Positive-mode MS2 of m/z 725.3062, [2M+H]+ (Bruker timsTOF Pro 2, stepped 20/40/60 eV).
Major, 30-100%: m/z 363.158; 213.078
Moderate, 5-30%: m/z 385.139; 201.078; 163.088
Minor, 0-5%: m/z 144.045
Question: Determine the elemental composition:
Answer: C19H18N6O2
Question: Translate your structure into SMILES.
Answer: CC(=O)Nc1ccc(NCc2nnc3n(C)c(=O)c4ccccc4n23)cc1
Question: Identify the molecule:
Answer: N-{4-[({4-methyl-5-oxo-4H,5H-[1,2,4]triazolo[4,3-a]quinazolin-1-yl}methyl)amino]phenyl}acetamide
